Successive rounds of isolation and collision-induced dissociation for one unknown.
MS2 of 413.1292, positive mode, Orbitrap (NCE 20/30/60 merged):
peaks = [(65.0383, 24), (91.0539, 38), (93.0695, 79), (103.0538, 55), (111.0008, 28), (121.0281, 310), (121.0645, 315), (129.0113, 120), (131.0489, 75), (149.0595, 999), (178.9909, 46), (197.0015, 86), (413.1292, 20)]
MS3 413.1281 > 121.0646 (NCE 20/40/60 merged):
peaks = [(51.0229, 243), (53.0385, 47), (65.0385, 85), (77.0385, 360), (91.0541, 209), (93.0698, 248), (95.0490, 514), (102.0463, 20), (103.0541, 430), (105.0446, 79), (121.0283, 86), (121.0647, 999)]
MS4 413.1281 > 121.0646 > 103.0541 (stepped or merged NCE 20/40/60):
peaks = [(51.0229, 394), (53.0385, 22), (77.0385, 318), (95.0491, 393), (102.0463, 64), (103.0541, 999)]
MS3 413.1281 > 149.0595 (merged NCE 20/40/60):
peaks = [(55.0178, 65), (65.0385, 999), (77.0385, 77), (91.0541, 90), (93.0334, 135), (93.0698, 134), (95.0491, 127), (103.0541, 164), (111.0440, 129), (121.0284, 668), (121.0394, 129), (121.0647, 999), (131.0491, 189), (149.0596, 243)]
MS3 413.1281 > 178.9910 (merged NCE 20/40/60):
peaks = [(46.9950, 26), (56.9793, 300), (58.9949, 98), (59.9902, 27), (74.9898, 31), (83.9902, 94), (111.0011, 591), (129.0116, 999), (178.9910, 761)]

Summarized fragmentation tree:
C20H21N4O4S+ -(C12H12N4O3S)-> C8H9O+ -(H2O)-> C8H7+
C20H21N4O4S+ -(C11H12N4O2S)-> C9H9O2+
C20H21N4O4S+ -(C13H18N2O2)-> C7H3N2O2S+
ADDUCT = [M+H]+
FORMULA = C20H20N4O4S
SMILES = CCOc1ccccc1C(=O)N1CCN(C(=O)c2cnc3sccn3c2=O)CC1
